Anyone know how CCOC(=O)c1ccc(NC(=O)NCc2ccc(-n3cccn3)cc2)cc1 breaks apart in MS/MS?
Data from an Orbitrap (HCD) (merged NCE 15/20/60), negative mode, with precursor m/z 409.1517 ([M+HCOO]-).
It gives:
44.9979 : 2; 91.0425 : 17; 92.0503 : 8; 135.0325 : 57; 136.0403 : 14; 164.0716 : 100; 363.1446 : 88
